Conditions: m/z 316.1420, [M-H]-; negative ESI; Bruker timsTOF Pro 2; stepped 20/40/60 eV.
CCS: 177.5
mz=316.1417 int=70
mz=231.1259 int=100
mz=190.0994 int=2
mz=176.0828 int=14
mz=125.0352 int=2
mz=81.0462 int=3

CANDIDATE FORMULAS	C15H19N5O3 (+1.5 ppm), C9H25Cl2N7O (-1.5 ppm), C14H23NO7 (+5.8 ppm), C13H16FN9 (-6.3 ppm), C9H24ClN5O5 (+8.4 ppm); 31 CHNOPSFCl formulas within 10 ppm
FORMULA	C15H19N5O3
PRECURSOR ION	C15H18N5O3-
SMILES	Cc1cc(C(=O)NC2CCC(=O)N(C)C2c2ccnn2C)on1
